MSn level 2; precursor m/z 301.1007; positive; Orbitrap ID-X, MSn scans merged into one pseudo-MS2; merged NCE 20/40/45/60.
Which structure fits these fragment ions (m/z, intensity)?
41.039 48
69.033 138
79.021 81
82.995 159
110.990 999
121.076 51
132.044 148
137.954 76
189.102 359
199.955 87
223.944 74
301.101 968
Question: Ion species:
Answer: [M+H]+
Question: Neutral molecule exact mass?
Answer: 300.0932
Question: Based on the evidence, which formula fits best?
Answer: C16H16N2O2S
Question: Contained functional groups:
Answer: amide; lactam; benzene ring; thiophene
Question: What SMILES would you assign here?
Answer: Cc1cc(NC(=O)c2ccsc2)ccc1N1CCCC1=O
